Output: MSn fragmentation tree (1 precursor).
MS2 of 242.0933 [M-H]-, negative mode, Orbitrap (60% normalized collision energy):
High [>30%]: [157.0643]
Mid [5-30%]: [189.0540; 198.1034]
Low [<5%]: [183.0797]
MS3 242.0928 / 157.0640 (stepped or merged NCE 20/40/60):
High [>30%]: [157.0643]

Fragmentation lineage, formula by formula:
C13H12N3O2-, minus C4H5O2 gives C9H7N3-
Suggest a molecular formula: C13H13N3O2. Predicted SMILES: O=C(O)C1CCc2nnc(-c3ccccc3)n2C1.
